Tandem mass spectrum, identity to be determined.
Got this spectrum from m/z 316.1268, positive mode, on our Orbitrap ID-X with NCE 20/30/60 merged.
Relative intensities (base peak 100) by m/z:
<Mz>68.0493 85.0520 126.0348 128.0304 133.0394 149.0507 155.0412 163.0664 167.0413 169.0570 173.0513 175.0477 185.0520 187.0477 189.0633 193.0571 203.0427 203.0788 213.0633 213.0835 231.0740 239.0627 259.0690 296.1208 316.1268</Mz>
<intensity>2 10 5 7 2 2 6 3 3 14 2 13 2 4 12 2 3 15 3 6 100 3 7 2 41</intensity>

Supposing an [M+H]+ ion, M works out to 316.1268 - 1.0073 = 315.1195 Da.
My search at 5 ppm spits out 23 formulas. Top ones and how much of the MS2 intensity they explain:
C9H22N3O7P 0.0 ppm, 77%
C14H16F3N3O2 +0.2 ppm, 99%
C12H13N9O2 +1.0 ppm, 75%
C9H22FN5O2S2 -1.2 ppm, 82%
Since C14H16F3N3O2 explains more fragment intensity than any rival, it was chosen (+0.2 ppm, RDBE 7).
Fragment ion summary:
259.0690 C11H10F3N2O2+, loss of C3H7N
231.0740 C10H10F3N2O+, loss of C4H7NO
213.0835 C10H11F2N2O+, loss of C4H6FNO
203.0788 C9H10F3N2+, loss of C5H7NO2
189.0633 C8H8F3N2+, loss of C6H9NO2
175.0477 C7H6F3N2+, loss of C7H11NO2
169.0570 C8H7F2N2+, loss of C6H10FNO2
128.0304 C6H4F2N+, loss of C8H13FN2O2
85.0520 C4H7NO+, loss of C10H10F3N2O
Product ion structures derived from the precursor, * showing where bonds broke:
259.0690 *C(=O)C1CN(c2ncccc2C(F)(F)F)CCO1
231.0740 *C1CN(c2ncccc2C(F)(F)F)CCO1
203.0788 *CCN(C*)c1ncccc1C(F)(F)F
85.0520 *C(=O)NC1CC1
ID: O=C(NC1CC1)C1CN(c2ncccc2C(F)(F)F)CCO1  FORMULA: C14H16F3N3O2
